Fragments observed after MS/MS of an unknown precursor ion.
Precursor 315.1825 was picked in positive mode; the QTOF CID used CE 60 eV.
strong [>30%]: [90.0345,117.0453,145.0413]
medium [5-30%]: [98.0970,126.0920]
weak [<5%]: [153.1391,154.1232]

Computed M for [M+H]+: 315.1825 - 1.0073 = 314.1752
Taking C17H22N4O2 from the 28 candidates at 10 ppm (+3.0 ppm error, RDBE 9).
Explaining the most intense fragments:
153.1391 C9H17N2+, loss of C8H6N2O2
145.0413 C8H5N2O+, loss of C9H18N2O
126.0920 C7H12NO+, loss of C10H11N3O
117.0453 C7H5N2+, loss of C10H18N2O2
98.0970 C6H12N+, loss of C11H11N3O2
Our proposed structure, O=C(NCCCN1CCCCCC1=O)c1cccc2[nH]ncc12, matches the formula C17H22N4O2.
